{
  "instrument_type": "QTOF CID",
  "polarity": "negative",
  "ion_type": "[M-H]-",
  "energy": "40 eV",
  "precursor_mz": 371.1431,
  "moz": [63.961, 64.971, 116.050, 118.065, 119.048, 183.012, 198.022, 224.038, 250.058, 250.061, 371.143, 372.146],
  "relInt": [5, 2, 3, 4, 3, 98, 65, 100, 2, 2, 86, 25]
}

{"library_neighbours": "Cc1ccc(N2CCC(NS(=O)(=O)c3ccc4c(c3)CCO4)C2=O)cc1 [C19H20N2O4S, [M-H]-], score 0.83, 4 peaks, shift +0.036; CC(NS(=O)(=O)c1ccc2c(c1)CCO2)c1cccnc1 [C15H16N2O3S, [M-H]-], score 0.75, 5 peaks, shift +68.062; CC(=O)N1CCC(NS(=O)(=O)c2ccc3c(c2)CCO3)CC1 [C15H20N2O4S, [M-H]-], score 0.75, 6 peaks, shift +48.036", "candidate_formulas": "C20H24N2O3S (-1.0 ppm), C13H21FN8O2S (+3.1 ppm), C18H21FN6S (-7.7 ppm), C16H30Cl2O5 (+9.0 ppm), C13H18F2N8O3 (+9.1 ppm); 97 CHNOPSFCl formulas within 10 ppm", "formula": "C20H24N2O3S", "smiles": "c1(CN2CC(NS(=O)(=O)c3ccc4c(c3)CCO4)CC2C)ccccc1", "name": "N-(1-benzyl-5-methylpyrrolidin-3-yl)-2,3-dihydro-1-benzofuran-5-sulfonamide"}
